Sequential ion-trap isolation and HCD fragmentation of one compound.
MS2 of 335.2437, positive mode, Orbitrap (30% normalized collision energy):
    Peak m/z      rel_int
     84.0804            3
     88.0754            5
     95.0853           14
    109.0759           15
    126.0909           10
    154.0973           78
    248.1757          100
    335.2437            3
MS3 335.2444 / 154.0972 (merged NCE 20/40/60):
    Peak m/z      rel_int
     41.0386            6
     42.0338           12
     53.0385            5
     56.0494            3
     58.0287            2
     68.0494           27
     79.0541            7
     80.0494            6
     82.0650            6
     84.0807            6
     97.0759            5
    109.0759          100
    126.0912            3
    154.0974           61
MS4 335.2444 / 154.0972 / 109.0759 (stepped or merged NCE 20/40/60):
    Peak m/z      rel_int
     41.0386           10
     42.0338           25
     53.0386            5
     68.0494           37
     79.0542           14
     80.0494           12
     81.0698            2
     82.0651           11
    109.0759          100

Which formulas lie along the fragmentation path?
C18H31N4O2+, minus C11H19NO gives C7H12N3O+, minus CH3NO gives C6H9N2+
- Adduct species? [M+H]+
- Composition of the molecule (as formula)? C18H30N4O2
- Output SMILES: Cc1cc(C)n(CC(=O)NCC2(N3CCOCC3)CCCCC2)n1
